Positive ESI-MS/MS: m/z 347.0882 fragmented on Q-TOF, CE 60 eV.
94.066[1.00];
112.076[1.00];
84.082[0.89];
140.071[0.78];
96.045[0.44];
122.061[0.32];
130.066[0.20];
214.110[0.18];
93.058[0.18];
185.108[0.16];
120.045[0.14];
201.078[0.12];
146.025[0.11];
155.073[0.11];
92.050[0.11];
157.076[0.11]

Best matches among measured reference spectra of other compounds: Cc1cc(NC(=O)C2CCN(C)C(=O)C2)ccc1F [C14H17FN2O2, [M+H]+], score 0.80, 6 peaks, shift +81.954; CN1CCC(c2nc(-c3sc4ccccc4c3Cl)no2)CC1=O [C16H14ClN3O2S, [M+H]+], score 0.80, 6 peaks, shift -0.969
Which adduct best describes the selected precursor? [M+H]+
Formula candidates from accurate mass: C14H16F2N2O4S (+3.0 ppm), C12H13F3N6OS (-4.2 ppm), C16H23ClO2S2 (-5.4 ppm), C15H17F2O5P (+8.0 ppm), C9H19FN4O5S2 (+8.2 ppm); 111 CHNOPSFCl formulas within 10 ppm
Formula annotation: C14H16F2N2O4S
Give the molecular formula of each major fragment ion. 214.110 C13H14N2O+, 185.108 C12H13N2+, 157.076 C10H9N2+, 130.066 C9H8N+, 112.076 C6H10NO+, 96.045 C5H6NO+, 84.082 C5H10N+
Compound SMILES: CN1CCC(C(=O)Nc2cccc(S(=O)(=O)C(F)F)c2)CC1=O
Q: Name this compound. N-(3-difluoromethanesulfonylphenyl)-1-methyl-2-oxopiperidine-4-carboxamide
